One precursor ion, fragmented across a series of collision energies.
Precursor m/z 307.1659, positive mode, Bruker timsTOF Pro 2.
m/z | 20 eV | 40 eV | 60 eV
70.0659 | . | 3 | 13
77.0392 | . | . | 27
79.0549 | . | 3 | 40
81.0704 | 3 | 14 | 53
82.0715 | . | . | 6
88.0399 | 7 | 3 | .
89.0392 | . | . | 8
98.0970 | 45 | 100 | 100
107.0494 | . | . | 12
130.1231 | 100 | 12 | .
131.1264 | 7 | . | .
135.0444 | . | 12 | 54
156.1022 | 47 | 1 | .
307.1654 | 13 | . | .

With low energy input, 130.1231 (C7H16NO+) is the prominent product ion; with high energy input, 98.0970 (C6H12N+) is.
adduct: [M+H]+
fragments: 156.1022 C8H14NO2+, 135.0444 C8H7O2+, 130.1231 C7H16NO+, 107.0494 C7H7O+, 98.0970 C6H12N+, 81.0704 C6H9+, 79.0549 C6H7+, 77.0392 C6H5+
formula: C16H22N2O4
name: 3-{[(5-methoxy-2-methylpiperidine-1-carbonyl)amino]methyl}benzoic acid
smiles: COC1CCC(C)N(C(=O)NCc2cccc(C(=O)O)c2)C1
